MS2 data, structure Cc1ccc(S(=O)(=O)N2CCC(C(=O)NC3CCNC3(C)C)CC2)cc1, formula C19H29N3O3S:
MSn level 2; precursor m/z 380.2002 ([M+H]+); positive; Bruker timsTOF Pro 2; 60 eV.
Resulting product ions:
184.043|7.4
155.017|59.4
152.108|6.1
98.097|13.3
91.055|100.0
86.097|5.9
82.065|8.9
Collision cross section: 189.5
